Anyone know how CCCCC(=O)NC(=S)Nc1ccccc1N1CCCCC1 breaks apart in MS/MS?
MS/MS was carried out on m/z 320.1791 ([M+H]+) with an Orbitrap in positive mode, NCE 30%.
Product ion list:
133.0643 (31)
151.0323 (6) C7H7N2S+
163.0325 (3) C8H7N2S+
219.0952 (100) C12H15N2S+
